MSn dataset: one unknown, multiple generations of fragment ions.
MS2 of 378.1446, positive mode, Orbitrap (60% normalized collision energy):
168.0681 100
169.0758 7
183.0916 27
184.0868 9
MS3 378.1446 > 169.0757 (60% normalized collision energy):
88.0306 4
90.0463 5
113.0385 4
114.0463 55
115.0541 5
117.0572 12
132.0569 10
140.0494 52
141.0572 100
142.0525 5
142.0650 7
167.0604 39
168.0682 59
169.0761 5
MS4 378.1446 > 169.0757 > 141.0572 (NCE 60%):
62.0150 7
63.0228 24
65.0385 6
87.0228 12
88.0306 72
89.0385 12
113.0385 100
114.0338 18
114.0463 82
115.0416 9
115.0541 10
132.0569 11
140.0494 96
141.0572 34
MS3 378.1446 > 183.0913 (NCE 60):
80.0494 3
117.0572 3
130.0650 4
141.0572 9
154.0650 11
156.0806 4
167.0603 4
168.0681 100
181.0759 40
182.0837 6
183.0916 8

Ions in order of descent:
C21H20N3O4+ -(C10H11NO4)-> C11H9N2+ -(CH2N)-> C10H7N+
ADDUCT: [M+H]+
FORMULA: C21H19N3O4
SMILES: c1cnccc1-c1ncccc1CNC(=O)C(C)Oc1ccc2c(c1)OCO2
